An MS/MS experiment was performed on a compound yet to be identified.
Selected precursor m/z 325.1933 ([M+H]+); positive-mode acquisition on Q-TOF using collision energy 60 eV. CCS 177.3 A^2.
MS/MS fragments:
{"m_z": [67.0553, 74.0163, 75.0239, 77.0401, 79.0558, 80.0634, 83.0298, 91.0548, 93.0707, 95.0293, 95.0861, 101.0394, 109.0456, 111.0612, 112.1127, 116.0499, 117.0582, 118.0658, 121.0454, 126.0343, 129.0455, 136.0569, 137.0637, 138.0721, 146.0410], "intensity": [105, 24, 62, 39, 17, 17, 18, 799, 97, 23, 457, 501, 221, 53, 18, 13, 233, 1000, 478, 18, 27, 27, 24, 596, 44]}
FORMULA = C17H25FN2O3
SMILES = COC(CNC(=O)NC1CCCCC1CO)c1ccc(F)cc1
NAME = 1-[2-(4-fluorophenyl)-2-methoxyethyl]-3-[2-(hydroxymethyl)cyclohexyl]urea
